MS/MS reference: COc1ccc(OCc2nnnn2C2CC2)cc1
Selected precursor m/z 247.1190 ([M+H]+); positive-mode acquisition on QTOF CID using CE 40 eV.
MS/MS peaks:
abundant (30-100%) at m/z 77.038 [C6H5+] 109.029 [C6H5O2+] 124.052 [C5H6N3O+].
less abundant (5-30%) at m/z 79.054 [C6H7+] 81.033 [C5H5O+] 92.026 [C4H2N3+] 94.041 [C4H4N3+] 107.049 [C7H7O+] 109.065 [C7H9O+] 137.060 [C8H9O2+].
low abundance (0-5%) at m/z 81.070 [C6H9+] 105.033 [C7H5O+] 123.044 [C7H7O2+].
